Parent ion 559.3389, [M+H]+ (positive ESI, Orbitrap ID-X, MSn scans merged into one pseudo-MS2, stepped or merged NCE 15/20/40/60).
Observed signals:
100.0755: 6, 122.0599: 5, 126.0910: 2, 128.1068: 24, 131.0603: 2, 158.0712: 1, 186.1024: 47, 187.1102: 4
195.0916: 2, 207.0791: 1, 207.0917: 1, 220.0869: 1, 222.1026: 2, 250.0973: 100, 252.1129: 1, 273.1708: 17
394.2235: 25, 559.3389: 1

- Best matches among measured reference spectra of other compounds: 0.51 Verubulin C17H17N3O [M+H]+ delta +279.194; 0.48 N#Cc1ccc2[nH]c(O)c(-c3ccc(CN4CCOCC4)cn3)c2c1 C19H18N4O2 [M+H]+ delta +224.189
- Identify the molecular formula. C32H42N6O3
- What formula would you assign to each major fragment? 394.2235 C22H28N5O2+, 250.0973 C15H12N3O+, 128.1068 C7H14NO+
- Enter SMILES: Cc1ccc(CCCO)c(NCc2ccc3nc(NCCCN4CCOCC4)n(Cc4nc(C)ccc4O)c3c2)c1
